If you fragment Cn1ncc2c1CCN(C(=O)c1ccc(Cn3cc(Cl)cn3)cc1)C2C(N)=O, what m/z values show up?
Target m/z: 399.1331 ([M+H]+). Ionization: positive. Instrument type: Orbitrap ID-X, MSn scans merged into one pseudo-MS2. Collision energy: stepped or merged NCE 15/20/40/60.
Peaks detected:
- TALL: 105.0334 / 191.0370 / 219.0321 / 354.1113
- MEDIUM: 89.0385 / 95.0491 / 131.0006 / 155.0603 / 156.0681 / 158.9956 / 382.1065
- SHORT: 63.0229 / 77.0385 / 90.0464 / 91.0542 / 112.9901 / 118.0413 / 128.0494 / 164.0261 / 183.0554
